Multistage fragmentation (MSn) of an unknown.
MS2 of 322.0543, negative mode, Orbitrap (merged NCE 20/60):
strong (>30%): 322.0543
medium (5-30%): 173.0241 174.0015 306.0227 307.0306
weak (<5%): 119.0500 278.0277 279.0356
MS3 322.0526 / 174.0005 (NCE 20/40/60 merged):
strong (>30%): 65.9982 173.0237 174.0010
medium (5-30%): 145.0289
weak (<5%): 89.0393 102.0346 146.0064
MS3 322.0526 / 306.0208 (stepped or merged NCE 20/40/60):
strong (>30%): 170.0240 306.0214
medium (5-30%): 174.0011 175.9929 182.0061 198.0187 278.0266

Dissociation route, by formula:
C18H12NO3S-, minus CH4 gives C17H8NO3S-
ADDUCT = [M-H]-
FORMULA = C18H13NO3S
CLASS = Benzopyrans / 1-benzopyrans
SMILES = CCc1cc2c(=O)c(-c3nc4ccccc4s3)coc2cc1O
